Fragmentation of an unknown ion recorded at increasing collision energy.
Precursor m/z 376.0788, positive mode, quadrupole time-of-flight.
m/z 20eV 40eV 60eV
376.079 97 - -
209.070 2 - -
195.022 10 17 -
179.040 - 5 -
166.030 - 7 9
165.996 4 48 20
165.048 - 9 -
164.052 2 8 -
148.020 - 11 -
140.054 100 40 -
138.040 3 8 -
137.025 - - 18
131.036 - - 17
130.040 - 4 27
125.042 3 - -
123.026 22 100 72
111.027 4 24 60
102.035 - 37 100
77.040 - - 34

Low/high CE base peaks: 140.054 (C7H10NS+) / 102.035 (C7H4N+).
Adduct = [M+H]+
Fragments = 195.022 C8H7N2O2S+, 165.996 C7H4NO2S+, 148.020 C8H6NS+, 140.054 C7H10NS+, 123.026 C7H7S+, 111.027 C6H7S+, 102.035 C7H4N+, 77.040 C6H5+
Formula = C17H17N3O3S2
Smiles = N#Cc1ccc(S(=O)(=O)NCCC(=O)N2CCc3sccc3C2)cc1
